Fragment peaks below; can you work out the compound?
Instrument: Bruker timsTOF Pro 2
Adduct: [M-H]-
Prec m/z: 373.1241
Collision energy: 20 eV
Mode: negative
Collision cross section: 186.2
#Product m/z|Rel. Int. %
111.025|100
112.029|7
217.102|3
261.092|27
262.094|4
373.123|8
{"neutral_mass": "374.1312", "precursor_ion": "C16H22FN2O5S-", "fragments": "217.102 C9H17N2O2S-, 111.025 C6H4FO-", "formula": "C16H23FN2O5S", "rdbe": "6", "groups": "carboxylic acid, tertiary amine, sulfonamide, benzene ring, piperidine, aryl fluoride", "smiles": "CS(=O)(=O)N1CCC(N(CCOc2ccc(F)cc2)CC(=O)O)CC1"}
